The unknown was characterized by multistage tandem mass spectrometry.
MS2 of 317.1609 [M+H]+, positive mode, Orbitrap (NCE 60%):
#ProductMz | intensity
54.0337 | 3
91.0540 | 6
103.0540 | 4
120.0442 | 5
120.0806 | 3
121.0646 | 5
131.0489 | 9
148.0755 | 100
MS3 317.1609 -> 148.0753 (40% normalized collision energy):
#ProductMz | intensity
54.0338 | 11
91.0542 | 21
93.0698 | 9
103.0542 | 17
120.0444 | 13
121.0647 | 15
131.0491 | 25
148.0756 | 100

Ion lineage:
C16H21N4O3+ -(C7H11N3O2)-> C9H10NO+
{"formula": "C16H20N4O3", "smiles": "COCCn1cc(NC(=O)C2NCCOc3ccccc32)cn1"}
